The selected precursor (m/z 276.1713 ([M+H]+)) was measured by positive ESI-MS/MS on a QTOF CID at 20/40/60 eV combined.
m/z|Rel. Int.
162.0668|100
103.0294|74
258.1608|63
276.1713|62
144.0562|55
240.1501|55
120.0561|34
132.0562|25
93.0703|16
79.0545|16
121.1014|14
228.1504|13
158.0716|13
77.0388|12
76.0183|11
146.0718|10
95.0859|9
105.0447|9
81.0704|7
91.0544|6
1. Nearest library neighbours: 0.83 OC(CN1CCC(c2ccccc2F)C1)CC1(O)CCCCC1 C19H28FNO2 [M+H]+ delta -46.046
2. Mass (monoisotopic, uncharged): 275.1634
3. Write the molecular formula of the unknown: C15H21N3O2
4. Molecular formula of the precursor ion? C15H22N3O2+
5. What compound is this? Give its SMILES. N#Cc1ccc(NC(CO)C(O)C2CCCCC2)nc1
